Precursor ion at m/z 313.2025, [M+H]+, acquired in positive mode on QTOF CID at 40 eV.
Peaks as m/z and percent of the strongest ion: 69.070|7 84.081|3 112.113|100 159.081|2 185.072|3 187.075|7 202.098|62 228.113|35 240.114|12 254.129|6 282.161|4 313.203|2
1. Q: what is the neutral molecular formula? C18H24N4O
2. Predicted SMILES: COc1ccc(-c2ccnc(NC3CCN(C)C(C)C3)n2)cc1
3. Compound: N-(1,2-dimethylpiperidin-4-yl)-4-(4-methoxyphenyl)pyrimidin-2-amine
